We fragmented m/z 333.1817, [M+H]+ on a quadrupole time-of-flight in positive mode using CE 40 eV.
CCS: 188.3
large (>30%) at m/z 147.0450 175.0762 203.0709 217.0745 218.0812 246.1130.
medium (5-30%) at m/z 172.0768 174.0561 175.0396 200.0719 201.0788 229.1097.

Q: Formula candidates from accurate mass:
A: C9H26FN6O4P (+2.1 ppm), C21H23F3 (-2.3 ppm), C18H24N2O4 (+2.5 ppm), C14H26FN4O2P (-10.0 ppm); 36 CHNOPSFCl formulas within 10 ppm
Q: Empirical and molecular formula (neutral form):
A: C18H24N2O4
Q: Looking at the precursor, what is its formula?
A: C18H25N2O4+
Q: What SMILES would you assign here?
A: CCOc1ccc2c(c1)C=C(C(=O)NCCN1CCOCC1)CO2
